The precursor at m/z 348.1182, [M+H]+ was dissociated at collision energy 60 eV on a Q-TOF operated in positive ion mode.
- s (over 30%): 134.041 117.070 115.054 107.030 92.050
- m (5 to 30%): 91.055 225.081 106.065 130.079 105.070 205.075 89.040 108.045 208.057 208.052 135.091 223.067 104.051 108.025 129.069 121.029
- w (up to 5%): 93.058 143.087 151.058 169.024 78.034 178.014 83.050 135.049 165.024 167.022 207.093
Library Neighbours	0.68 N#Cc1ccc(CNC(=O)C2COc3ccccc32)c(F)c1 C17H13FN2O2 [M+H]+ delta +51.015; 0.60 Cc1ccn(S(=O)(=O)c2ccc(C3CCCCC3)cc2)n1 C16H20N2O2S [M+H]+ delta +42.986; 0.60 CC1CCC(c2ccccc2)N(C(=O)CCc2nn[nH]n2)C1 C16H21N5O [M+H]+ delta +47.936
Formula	C17H18FN3O2S
Groups	aniline nitrogen, nitrile, sulfonamide, benzene ring, aryl fluoride
Smiles	CC(C)NS(=O)(=O)c1ccc(NCc2cc(C#N)ccc2F)cc1
